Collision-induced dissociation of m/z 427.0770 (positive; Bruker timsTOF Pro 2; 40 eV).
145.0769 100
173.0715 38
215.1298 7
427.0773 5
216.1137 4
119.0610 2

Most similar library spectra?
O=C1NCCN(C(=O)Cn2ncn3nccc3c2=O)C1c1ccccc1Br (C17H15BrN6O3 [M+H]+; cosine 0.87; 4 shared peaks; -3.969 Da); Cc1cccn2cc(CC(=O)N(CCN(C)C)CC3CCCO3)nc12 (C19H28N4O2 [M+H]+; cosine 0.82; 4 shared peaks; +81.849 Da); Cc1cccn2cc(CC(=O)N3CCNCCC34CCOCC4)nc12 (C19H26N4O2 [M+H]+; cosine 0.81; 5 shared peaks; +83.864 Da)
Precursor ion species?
[M+H]+
Provide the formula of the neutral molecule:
C20H19BrN4O2
Structural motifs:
amide, lactam, benzene ring, pyridine, piperazine, imidazole, aryl bromide
Structure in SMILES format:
c1(CC(=O)N2CCNC(=O)C2c2ccc(Br)cc2)cn2cccc(C)c2n1
Name:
3-(4-bromophenyl)-4-(2-{8-methylimidazo[1,2-a]pyridin-2-yl}acetyl)piperazin-2-one
